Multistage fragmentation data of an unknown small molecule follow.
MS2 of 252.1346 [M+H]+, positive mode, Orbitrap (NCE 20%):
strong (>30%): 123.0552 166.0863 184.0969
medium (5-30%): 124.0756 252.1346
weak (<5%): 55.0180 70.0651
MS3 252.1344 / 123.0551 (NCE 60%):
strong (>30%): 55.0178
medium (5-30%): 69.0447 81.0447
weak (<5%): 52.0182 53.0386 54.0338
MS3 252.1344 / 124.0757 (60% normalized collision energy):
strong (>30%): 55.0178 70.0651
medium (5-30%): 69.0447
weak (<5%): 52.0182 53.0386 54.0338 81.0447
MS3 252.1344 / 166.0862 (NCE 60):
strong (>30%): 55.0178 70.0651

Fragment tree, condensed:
C12H18N3O3+, minus C6H11NO2 gives C6H7N2O+
C12H18N3O3+, minus C5H8N2O2 gives C7H10NO+
C12H18N3O3+, minus C3H6N2O gives C9H12NO2+
{"formula": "C12H17N3O3", "smiles": "O=C(O)CC1CCCN1C(=O)CCn1cccn1", "name": "2-{1-[3-(1H-pyrazol-1-yl)propanoyl]pyrrolidin-2-yl}acetic acid"}
